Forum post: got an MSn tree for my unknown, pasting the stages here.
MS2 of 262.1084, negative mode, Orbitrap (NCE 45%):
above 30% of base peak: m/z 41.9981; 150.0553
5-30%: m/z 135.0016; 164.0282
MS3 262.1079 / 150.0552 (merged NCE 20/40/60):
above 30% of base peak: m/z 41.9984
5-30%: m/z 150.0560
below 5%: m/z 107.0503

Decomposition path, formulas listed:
C14H16NO4-, minus C6H8O2 gives C8H8NO2-
Anyone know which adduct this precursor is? [M-H]-
Which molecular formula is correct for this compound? C14H17NO4
What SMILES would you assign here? O=C(NCC1(C(=O)O)CCC1)c1ccc(CO)cc1
